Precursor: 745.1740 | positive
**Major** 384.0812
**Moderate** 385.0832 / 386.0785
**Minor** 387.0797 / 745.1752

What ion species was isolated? [2M+Na]+. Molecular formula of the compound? C17H19N3O2S2. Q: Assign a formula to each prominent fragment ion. 384.0812 C17H19N3NaO2S2+. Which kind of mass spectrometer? Bruker timsTOF Pro 2. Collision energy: 20/40/60 eV combined. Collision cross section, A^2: 263.8.
